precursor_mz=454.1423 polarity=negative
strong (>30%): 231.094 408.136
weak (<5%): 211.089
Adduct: [M+HCOO]-
Candidate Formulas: C22H20FN3O4 (+0.8 ppm), C14H30ClF2N3O2S2 (+1.2 ppm), C13H30F2N3O3PS2 (+1.6 ppm), C13H29ClFN3O6S (-2.1 ppm), C20H28NO4PS (-8.7 ppm); 154 CHNOPSFCl formulas within 10 ppm
Formula: C22H20FN3O4
Smiles: O=C(NCc1ccc2c(c1)OCO2)C1CCOC1c1cnn(-c2ccccc2F)c1
Instrument: Bruker timsTOF Pro 2
Collision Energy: 20 eV
Ccs: 200.3
